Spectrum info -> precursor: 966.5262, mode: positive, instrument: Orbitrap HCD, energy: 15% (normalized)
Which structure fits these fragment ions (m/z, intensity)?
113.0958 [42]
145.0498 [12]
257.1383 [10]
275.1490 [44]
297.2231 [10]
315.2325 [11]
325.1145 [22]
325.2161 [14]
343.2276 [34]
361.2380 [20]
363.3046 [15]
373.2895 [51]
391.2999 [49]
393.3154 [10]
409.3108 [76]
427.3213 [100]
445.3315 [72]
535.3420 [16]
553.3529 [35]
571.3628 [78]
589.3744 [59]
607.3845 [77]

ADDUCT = [M+NH4]+
NEUTRAL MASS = 948.4930
PRECURSOR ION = C46H80NO20+
FORMULA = C46H76O20
RDBE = 9
GROUPS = alcohol, glycoside, epoxide, steroid-type tetracycle
SMILES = CC(C)=C(C)CC(O)C(C)C1CCC2C3C4OC4C4(O)CC(OC5OC(CO)C(OC6OC(CO)C(OC7OC(CO)C(O)C(O)C7O)C(O)C6O)C(O)C5O)CC(O)C4(C)C3CCC12C
